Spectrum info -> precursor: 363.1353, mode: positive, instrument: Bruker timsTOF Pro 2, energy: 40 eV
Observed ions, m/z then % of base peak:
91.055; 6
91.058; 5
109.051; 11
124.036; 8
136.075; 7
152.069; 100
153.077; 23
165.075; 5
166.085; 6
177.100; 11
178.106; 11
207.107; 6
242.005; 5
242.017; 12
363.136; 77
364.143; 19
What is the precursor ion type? [M+Na]+
Provide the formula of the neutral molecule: C16H24N2O4S
Output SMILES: O=C(NCCCO)C1CCN(S(=O)(=O)Cc2ccccc2)CC1
Identity: N-(3-hydroxypropyl)-1-phenylmethanesulfonylpiperidine-4-carboxamide
